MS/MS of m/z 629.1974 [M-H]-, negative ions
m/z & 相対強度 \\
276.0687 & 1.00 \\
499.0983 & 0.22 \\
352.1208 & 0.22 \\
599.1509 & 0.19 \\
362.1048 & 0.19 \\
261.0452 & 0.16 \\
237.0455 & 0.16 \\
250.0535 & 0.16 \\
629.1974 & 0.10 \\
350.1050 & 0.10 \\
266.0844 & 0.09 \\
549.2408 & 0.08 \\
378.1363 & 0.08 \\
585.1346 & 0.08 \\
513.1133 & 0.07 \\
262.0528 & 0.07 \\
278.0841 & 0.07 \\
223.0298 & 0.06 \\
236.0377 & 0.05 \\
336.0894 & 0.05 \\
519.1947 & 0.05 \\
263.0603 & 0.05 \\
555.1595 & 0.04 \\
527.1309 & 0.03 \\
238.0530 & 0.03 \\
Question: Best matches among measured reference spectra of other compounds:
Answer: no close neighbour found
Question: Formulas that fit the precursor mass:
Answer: C24H35N6O12P (-0.6 ppm), C27H35Cl2F3N8S (+1.9 ppm), C22H44ClFN2O11S2 (-2.0 ppm), C31H38N2O8S2 (-3.6 ppm), C18H35Cl2F3N10O7 (+4.4 ppm); 477 CHNOPSFCl formulas within 5 ppm
Question: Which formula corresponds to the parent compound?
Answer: C31H38N2O8S2
Question: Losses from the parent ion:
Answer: O3S (sulfur trioxide) to 549.2408
Question: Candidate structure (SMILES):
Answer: CCN1C(=CC=CC2=[N+](CCCCCC(=O)O)c3ccc(S(=O)(=O)O)cc3C2(C)C)C(C)(C)c2cc(S(=O)(=O)[O-])ccc21
Question: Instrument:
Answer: Orbitrap ID-X
Question: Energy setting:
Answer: NCE 45%
